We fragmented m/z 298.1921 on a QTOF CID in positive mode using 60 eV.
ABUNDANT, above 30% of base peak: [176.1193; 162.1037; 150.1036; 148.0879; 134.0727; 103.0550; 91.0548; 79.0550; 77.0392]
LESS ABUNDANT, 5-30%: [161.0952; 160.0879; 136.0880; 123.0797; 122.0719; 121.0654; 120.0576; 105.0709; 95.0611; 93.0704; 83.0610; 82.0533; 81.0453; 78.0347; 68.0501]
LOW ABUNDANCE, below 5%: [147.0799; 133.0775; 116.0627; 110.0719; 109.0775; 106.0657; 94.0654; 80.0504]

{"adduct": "[M+H]+", "fragments": "176.1193 C10H14N3+, 162.1037 C9H12N3+, 148.0879 C8H10N3+, 134.0727 C7H8N3+, 103.0550 C8H7+, 91.0548 C7H7+, 79.0550 C6H7+, 77.0392 C6H5+", "formula": "C18H23N3O", "groups": "benzene ring", "name": "3,5-dicyclopropyl-1-[2-(3-ethylphenoxy)ethyl]-1H-1,2,4-triazole", "smiles": "CCc1cccc(OCCn2nc(C3CC3)nc2C2CC2)c1"}
